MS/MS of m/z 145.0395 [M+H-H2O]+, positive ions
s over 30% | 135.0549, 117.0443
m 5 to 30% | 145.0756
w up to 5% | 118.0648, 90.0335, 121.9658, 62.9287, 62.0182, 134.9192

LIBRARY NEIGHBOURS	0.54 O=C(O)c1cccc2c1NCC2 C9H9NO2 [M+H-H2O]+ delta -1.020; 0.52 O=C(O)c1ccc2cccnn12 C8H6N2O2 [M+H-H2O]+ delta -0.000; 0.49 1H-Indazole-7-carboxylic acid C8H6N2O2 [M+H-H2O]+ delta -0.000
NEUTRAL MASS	162.0429
FORMULA	C8H6N2O2
INSTRUMENT	Orbitrap ID-X
COLLISION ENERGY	NCE 30
